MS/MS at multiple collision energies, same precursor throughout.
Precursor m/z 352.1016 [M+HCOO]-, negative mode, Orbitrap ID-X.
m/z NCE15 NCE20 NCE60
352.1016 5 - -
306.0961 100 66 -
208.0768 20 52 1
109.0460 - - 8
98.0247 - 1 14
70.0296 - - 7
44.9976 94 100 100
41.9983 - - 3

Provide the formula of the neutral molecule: C16H18FNO2S
Assigned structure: CC(O)(CNC(=O)Cc1ccc(F)cc1)Cc1ccsc1
